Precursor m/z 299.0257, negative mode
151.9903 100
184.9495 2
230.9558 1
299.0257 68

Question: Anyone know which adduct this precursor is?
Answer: [M-H]-
Question: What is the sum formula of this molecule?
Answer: C12H13ClN2O3S
Question: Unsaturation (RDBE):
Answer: 7
Question: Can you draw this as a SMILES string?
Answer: CC(C)(C)C(=O)NS(=O)(=O)c1ccc(C#N)c(Cl)c1
Question: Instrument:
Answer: Orbitrap ID-X
Question: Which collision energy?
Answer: 20% (normalized)
